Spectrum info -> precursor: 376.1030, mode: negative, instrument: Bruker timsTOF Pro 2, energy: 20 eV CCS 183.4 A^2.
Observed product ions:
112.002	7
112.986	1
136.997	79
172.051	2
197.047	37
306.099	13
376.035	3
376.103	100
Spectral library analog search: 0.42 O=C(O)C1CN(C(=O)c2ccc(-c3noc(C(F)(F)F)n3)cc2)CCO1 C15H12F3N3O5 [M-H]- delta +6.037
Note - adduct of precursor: [M-H]-
Candidate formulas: C17H14F3N5O2 (+0.8 ppm), C12H15ClF3N9 (+3.1 ppm), C17H26Cl2NO2P (+6.5 ppm); 115 CHNOPSFCl formulas within 10 ppm
What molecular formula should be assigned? C17H14F3N5O2
Annotated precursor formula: C17H13F3N5O2-
Peak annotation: 306.099 C16H12N5O2-; 136.997 C3F3N2O-
Connectivity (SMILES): O=C(NC1(c2noc(C(F)(F)F)n2)CCCC1)c1cnnc2ccccc12
Proposed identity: N-{1-[5-(trifluoromethyl)-1,2,4-oxadiazol-3-yl]cyclopentyl}cinnoline-4-carboxamide
